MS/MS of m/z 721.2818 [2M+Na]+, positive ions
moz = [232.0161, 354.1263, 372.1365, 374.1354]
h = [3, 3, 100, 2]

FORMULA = C17H23N3O3S
SMILES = Cc1cn2c(=O)c(C(=O)NC(C)(CO)C3CCCCC3)cnc2s1
INSTRUMENT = Bruker timsTOF Pro 2
COLLISION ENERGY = 60 eV
CCS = 269.9
